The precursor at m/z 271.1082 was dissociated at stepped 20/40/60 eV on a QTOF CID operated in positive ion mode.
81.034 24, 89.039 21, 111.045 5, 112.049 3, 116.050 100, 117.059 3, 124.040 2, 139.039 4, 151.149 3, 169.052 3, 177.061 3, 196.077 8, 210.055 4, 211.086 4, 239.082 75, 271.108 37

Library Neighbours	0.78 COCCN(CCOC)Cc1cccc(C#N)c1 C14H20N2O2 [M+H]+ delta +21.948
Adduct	[M+H]+
Neutral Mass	270.1004
Formula	C15H14N2O3
Fragments	239.082 C14H11N2O2+, 211.086 C13H11N2O+, 210.055 C13H8NO2+, 196.077 C13H10NO+, 116.050 C8H6N+, 111.045 C6H7O2+, 89.039 C7H5+, 81.034 C5H5O+
Name	N-[(4-cyanophenyl)methyl]-5-(methoxymethyl)furan-2-carboxamide
Smiles	COCc1ccc(C(=O)NCc2ccc(C#N)cc2)o1
